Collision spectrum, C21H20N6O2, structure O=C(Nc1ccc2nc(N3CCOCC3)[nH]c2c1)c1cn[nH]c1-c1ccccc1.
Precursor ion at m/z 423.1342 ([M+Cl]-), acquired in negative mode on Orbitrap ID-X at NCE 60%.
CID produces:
- [115.0546,4]
- [143.0609,100] (C9H7N2-)
- [172.0752,11] (C9H8N4-)
- [174.0301,4]
- [187.0979,9] (C10H11N4-)
- [199.0621,11] (C10H7N4O-)
- [213.0776,28] (C11H9N4O-)
- [217.1091,6] (C11H13N4O-)
- [225.0776,15] (C12H9N4O-)
- [243.0882,9] (C12H11N4O2-)
